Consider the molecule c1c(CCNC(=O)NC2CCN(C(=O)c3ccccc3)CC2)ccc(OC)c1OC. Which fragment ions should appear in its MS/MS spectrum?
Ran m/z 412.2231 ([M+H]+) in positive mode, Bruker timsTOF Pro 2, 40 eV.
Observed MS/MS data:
	77.0388 : 8
	105.0339 : 97
	133.0656 : 2
	134.0665 : 4
	150.0681 : 12
	165.0918 : 100
	188.1078 : 47
	205.1342 : 9
	208.0981 : 2
	231.1136 : 10
